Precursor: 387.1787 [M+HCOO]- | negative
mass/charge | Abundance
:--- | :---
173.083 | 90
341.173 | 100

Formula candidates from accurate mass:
C17H22N6O2 (+0.2 ppm), C19H25F3O2 (-0.5 ppm), C13H27FN2O7 (+0.8 ppm), C14H26ClF3N4 (+2.0 ppm), C22H24F2O (+2.9 ppm); 22 CHNOPSFCl formulas within 5 ppm
Formula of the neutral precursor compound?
C17H22N6O2
List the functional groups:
lactam; urea; benzene ring
Give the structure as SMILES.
O=C1CCCN1CC(C)NC(=O)Nc1cccc(-c2n[nH]c(C)n2)c1
MS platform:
Orbitrap ID-X
Energy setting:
NCE 15/20/60 merged
